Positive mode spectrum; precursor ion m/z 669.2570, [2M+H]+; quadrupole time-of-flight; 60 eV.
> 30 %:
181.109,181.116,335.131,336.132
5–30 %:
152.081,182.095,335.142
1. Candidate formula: C16H16F2N4O2
2. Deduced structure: Nc1nc(O)cc(C2CCN(C(=O)Cc3cc(F)ccc3F)C2)n1
